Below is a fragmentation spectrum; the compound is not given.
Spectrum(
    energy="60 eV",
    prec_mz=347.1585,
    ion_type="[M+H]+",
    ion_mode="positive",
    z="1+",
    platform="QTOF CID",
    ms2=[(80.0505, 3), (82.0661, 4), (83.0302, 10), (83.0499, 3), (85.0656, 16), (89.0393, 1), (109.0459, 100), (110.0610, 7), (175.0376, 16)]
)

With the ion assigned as [M+H]+, the free molecule has mass 347.1585 - 1.0073 = 346.1512.
66 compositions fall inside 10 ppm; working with C16H21F3N2O3 (+2.3 ppm; RDBE 6).
Breaking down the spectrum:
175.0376 C8H6F3O+, loss of C8H16N2O2
85.0656 C5H9O+, loss of C11H13F3N2O2
83.0499 C5H7O+, loss of C11H15F3N2O2
82.0661 C5H8N+, loss of C11H14F3NO3
Likely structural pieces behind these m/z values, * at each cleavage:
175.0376 *Cc1ccccc1OC(F)(F)F
82.0661 *C1(*)CCNCC1
The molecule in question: 4-methoxy-N-methyl-N-{[2-(trifluoromethoxy)phenyl]methyl}piperidine-4-carboxamide (C16H21F3N2O3), SMILES COC1(C(=O)N(C)Cc2ccccc2OC(F)(F)F)CCNCC1.
